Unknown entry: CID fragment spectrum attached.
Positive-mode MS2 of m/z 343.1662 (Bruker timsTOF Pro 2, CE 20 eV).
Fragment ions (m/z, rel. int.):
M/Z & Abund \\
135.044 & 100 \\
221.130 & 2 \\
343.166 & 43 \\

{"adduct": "[M+H]+", "formula": "C19H22N2O4", "rdbe": "10", "groups": "urea; benzene ring", "smiles": "CCOc1cccc(CNC(=O)N(C)Cc2ccc3c(c2)OCO3)c1"}
